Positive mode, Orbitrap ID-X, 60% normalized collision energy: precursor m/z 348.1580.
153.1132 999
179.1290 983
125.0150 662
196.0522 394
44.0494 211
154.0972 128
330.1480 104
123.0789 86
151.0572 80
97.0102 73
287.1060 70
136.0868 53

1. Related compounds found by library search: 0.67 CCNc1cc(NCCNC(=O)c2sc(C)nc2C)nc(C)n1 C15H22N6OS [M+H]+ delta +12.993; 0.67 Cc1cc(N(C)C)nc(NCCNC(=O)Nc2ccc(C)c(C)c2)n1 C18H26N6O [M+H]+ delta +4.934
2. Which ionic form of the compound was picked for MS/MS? [M+H]+
3. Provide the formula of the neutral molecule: C17H22ClN5O
4. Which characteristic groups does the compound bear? amide; benzene ring; pyrimidine; aryl chloride
5. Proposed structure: Cc1cc(N(C)C)nc(NCCNC(=O)Cc2ccc(Cl)cc2)n1
